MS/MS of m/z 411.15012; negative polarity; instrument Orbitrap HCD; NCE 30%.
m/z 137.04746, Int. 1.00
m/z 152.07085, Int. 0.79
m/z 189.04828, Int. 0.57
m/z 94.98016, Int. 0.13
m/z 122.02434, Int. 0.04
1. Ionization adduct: [M-H]-
2. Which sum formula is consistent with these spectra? C21H24N4O3S
3. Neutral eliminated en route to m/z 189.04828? C11H14N2O3
4. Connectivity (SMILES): COc1cccc(NC(=O)NCCn2nc(-c3ccsc3)cc2C2CC2)c1OC
